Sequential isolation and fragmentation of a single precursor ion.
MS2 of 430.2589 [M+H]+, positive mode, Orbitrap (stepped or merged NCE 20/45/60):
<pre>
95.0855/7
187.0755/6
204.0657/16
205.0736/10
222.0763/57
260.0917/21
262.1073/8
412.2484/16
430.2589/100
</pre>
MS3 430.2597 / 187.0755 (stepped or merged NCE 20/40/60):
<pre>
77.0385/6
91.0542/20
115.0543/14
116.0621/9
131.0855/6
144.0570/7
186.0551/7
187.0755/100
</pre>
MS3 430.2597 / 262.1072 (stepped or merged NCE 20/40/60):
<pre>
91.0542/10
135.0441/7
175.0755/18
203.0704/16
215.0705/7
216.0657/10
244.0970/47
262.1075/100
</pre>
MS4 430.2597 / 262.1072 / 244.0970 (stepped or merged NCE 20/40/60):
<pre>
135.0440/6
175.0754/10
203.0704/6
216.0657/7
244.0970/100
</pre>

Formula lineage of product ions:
C25H36NO5+, minus C13H25NO3 gives C12H11O2+
C25H36NO5+, minus C11H20O gives C14H16NO4+, minus H2O gives C14H14NO3+
Q: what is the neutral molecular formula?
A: C25H35NO5
Q: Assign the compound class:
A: Organoheterocyclic compounds > Isoindoles and derivatives > Isoindolines
Q: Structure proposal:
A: CC1CCC2C(C)(C)C(O)CCC2(C)C12Cc1c(O)cc3c(c1O2)CN(CCO)C3=O
Q: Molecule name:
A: Stachybotramide
Q: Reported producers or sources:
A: Stachybotrys cylindrospora, Stachybotrys chartarum
